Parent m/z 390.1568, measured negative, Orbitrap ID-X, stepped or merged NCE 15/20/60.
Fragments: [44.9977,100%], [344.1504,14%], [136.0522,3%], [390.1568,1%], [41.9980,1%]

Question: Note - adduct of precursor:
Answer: [M+HCOO]-
Question: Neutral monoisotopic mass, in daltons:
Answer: 345.1576
Question: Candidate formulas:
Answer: C13H29Cl2N3O3 (0.0 ppm), C9H24FN7O4S (-2.5 ppm), C10H25FN5O5P (+2.5 ppm), C19H23NO5 (+2.8 ppm), C17H28FNOS2 (-3.0 ppm); 24 CHNOPSFCl formulas within 5 ppm
Question: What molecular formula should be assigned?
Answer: C19H23NO5
Question: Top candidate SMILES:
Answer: COc1ccc(CC(=O)NCC2(O)CCCc3occc32)cc1OC
Question: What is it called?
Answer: 2-(3,4-dimethoxyphenyl)-N-[(4-hydroxy-4,5,6,7-tetrahydro-1-benzofuran-4-yl)methyl]acetamide
